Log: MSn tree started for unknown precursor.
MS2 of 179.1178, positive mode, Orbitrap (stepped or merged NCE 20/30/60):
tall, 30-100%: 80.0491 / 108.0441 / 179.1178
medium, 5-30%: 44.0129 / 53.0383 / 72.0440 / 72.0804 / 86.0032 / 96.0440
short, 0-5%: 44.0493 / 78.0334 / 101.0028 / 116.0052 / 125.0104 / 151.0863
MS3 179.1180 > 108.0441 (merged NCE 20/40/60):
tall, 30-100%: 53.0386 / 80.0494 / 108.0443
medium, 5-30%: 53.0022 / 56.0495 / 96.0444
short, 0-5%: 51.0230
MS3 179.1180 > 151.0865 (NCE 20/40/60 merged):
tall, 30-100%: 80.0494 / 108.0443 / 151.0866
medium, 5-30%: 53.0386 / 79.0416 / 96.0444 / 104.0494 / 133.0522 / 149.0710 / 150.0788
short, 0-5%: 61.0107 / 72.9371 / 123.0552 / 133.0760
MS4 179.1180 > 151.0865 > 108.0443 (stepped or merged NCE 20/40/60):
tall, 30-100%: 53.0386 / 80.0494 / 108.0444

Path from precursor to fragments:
C10H15N2O+ -(C4H9N)-> C6H6NO+
C10H15N2O+ -(C2H4)-> C8H11N2O+ -(C2H5N)-> C6H6NO+
Ion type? [M+H]+. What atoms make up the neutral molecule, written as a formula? C10H14N2O. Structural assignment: CCN(CC)C(=O)c1cccnc1. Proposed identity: Nikethamide.
